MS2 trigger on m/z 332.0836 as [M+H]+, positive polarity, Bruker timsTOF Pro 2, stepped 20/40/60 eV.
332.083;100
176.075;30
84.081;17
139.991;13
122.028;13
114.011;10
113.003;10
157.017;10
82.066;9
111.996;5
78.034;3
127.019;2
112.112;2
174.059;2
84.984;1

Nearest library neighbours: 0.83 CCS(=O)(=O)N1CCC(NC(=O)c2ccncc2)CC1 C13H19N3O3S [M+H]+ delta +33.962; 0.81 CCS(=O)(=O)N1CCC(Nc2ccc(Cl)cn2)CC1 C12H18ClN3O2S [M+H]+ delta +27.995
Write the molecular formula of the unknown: C13H18ClN3O3S
Fragment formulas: 176.075 C7H14NO2S+, 122.028 C3H8NO2S+, 84.081 C5H10N+
Q: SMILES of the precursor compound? CCS(=O)(=O)N1CCC(NC(=O)c2ccncc2Cl)CC1
